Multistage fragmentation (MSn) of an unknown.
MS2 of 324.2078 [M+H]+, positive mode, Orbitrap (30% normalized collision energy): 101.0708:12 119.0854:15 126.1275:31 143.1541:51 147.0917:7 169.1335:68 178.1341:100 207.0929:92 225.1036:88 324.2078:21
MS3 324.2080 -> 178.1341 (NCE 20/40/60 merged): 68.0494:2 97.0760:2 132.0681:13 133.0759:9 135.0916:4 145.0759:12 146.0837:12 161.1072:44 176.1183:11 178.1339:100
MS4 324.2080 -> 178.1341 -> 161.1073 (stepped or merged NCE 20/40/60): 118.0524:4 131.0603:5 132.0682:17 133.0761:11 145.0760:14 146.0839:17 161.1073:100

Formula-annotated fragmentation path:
C17H27FN3O2+ -(C7H11FO2)-> C10H16N3+ -(H3N)-> C10H13N2+
Provide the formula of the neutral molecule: C17H26FN3O2. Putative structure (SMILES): C(O)(CNC(=O)NCCN(C)C1CCCC1)c1cccc(F)c1.
